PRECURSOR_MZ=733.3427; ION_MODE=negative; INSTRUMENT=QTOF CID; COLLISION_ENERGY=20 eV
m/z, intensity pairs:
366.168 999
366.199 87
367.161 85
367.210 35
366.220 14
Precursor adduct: [2M-H]-
What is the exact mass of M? 367.1757
Q: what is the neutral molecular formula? C18H21N7O2
